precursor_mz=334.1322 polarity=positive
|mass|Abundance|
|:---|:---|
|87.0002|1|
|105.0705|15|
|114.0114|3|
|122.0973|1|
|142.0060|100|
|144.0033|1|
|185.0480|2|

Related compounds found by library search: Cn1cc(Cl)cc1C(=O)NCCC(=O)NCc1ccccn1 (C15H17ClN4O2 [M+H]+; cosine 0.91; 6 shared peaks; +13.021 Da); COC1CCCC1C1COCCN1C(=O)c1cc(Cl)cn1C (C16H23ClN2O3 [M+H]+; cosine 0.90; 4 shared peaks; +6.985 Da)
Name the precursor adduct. [M+H]+
Possible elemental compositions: C10H19F4N5OS (+0.8 ppm), C17H20ClN3O2 (+1.6 ppm), C9H21F2N5O4S (-9.9 ppm); 58 CHNOPSFCl formulas within 10 ppm
Proposed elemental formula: C17H20ClN3O2
Write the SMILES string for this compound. CC(NC(=O)c1cc(Cl)cn1C)C(=O)NCCc1ccccc1
Which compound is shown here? (2S)-2-[(4-chloro-1-methyl-1H-pyrrol-2-yl)formamido]-N-(2-phenylethyl)propanamide
MS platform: Bruker timsTOF Pro 2
CE: 40 eV
Collision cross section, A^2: 255.5
